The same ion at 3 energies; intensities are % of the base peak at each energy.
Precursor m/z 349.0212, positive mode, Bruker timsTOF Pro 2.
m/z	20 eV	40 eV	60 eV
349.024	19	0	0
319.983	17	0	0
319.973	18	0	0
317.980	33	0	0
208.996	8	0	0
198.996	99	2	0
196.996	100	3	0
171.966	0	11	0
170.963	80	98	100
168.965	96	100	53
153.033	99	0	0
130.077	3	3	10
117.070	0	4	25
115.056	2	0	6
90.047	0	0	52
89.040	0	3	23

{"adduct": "[M+H]+", "formula": "C12H17BrN2O3S", "smiles": "CNS(=O)(=O)CC(=O)NC(C)Cc1ccccc1Br"}
